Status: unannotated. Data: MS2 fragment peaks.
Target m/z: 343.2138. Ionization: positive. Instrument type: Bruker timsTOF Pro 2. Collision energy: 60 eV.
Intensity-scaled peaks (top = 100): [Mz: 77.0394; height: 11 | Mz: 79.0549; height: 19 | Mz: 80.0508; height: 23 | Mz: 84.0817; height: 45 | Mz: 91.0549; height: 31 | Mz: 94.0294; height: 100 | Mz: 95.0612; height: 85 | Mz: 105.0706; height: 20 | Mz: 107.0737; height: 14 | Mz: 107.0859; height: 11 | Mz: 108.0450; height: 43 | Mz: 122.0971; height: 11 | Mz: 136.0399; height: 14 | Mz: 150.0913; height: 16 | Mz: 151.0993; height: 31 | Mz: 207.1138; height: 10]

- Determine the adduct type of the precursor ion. [M+H]+
- Neutral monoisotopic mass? 342.2056
- m/z 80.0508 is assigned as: C5H6N+
- From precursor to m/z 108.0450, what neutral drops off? C13H21N3O
- What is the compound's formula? C19H26N4O2
- Elucidated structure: O=C(c1cc(O)nc(CC(C)C)c1)N1CCC(Cc2cnn(C)c2)C1
